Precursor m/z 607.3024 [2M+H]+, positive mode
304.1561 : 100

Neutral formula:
C18H17N5
Unsaturation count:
13
Instrument:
Bruker timsTOF Pro 2
Which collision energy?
20 eV
CCS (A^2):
287.2
